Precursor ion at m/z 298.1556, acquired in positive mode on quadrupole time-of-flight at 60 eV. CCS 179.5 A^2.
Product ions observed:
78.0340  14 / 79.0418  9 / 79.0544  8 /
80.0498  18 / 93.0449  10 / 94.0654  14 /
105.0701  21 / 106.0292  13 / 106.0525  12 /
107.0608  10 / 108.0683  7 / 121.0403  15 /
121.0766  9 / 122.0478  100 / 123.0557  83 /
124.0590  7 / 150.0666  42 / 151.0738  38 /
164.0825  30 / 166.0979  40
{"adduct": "[M+H]+", "formula": "C17H19N3O2", "smiles": "CN(C)c1cc(C(=O)NC2CCOc3ccccc32)ccn1"}
